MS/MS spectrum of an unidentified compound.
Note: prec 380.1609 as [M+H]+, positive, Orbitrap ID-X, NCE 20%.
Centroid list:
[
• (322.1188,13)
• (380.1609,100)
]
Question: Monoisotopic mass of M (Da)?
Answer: 379.1532
Question: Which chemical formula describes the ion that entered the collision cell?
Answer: C21H22N3O4+
Question: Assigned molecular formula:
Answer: C21H21N3O4
Question: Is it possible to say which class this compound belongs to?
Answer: Organoheterocyclic compounds > Diazanaphthalenes > Benzodiazines
Question: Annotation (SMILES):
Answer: c12cc(OCCO)c(OCCOC)cc1ncnc2Nc1cccc(C#C)c1
